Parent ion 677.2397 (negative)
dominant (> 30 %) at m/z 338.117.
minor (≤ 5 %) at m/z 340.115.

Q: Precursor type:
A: [2M-H]-
Q: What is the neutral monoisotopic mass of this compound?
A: 339.1237
Q: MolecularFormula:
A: C17H22ClNO4
Q: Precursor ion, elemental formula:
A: C34H43Cl2N2O8-
Q: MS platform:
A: Bruker timsTOF Pro 2
Q: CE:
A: 20 eV
Q: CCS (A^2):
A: 249.4
